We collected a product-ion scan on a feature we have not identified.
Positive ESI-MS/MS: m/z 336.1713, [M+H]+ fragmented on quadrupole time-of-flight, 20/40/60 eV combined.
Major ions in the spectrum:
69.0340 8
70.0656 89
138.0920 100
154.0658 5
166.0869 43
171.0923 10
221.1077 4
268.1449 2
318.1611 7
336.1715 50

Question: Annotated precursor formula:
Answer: C20H22N3O2+
Question: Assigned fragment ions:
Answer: 166.0869 C9H12NO2+, 138.0920 C8H12NO+, 70.0656 C4H8N+
Question: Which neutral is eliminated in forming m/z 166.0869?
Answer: C11H10N2
Question: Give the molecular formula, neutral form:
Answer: C20H21N3O2
Question: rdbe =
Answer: 12
Question: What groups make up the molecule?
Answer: amide, benzene ring, pyridine, pyrrolidine
Question: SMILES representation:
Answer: O=C(Nc1ccc(-c2ccccc2)cn1)C1CCCN1C(=O)C1CC1
